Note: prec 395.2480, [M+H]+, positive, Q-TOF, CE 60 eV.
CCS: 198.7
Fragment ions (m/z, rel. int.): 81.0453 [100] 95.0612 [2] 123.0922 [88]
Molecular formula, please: C20H34N4O2S
Resolved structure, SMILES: CCCn1cc(CN2CCCN(S(=O)(=O)CC34CCC(CC3)C4)CC2)cn1
